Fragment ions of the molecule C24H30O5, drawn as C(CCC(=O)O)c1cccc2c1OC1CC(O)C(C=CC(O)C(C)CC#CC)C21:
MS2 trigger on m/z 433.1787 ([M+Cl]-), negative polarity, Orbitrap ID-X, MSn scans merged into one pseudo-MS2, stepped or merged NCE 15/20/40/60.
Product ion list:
S > 30 %: m/z 397.201 [C24H29O5-], 269.118 [C17H17O3-]
M 5–30 %: m/z 287.128 [C17H19O4-], 361.180 [C24H25O3-], 379.190 [C24H27O4-]
